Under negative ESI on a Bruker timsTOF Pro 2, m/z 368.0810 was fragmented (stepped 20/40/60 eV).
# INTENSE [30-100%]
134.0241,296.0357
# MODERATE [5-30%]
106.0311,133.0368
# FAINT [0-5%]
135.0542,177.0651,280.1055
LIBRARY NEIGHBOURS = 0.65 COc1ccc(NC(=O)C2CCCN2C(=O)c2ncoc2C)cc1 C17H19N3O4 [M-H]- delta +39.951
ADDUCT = [M-H]-
NEUTRAL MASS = 369.0880
CANDIDATE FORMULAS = C10H9F6N9 (-0.6 ppm), C19H16ClN3O3 (+0.7 ppm), C14H21F2NO4S2 (+0.7 ppm), C10H19ClF3N3O6 (-8.6 ppm); 126 CHNOPSFCl formulas within 10 ppm
FORMULA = C19H16ClN3O3
FRAGMENTS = 177.0651 C9H9N2O2-, 134.0241 C7H4NO2-, 106.0311 C6H4NO-
SMILES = NC(=O)CCOc1ccc(NC(=O)c2cc(Cl)cc3cccnc23)cc1
